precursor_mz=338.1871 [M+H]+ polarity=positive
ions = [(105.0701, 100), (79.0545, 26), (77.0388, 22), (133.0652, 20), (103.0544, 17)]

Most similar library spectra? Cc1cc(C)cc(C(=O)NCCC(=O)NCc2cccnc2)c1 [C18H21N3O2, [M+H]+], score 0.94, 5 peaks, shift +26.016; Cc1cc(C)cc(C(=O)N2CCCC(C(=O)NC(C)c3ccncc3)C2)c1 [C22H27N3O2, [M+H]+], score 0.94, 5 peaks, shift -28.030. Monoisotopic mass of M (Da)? 337.1790. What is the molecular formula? C20H23N3O2. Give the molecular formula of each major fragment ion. 105.0701 C8H9+; 79.0545 C6H7+; 77.0388 C6H5+. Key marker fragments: 77.0388 = phenyl. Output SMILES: Cc1cccc(C(=O)N2CCC(C(=O)Nc3cccnc3)CC2)c1C. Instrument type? Bruker timsTOF Pro 2. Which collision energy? 60 eV. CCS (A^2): 183.2.
